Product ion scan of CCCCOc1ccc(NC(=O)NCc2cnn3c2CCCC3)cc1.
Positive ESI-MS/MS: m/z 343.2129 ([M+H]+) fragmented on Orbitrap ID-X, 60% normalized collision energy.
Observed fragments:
81.044 4
91.054 3
96.080 5
107.060 11
123.091 26
135.091 100
178.097 11
